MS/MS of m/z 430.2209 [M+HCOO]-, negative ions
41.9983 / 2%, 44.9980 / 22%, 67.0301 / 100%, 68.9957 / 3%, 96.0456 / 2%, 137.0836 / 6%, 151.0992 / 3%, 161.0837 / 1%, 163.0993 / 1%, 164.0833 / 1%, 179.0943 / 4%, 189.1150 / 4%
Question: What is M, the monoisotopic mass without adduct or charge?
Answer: 385.2226
Question: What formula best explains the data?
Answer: C19H27N7O2
Question: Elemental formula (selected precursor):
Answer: C20H28N7O4-
Question: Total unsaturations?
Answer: 10
Question: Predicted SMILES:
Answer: CN(C)c1cc(N2CC(O)CC2CNC(=O)C2CC(n3ccnc3)C2)ncn1
Question: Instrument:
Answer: Orbitrap ID-X
Question: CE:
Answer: 60% (normalized)
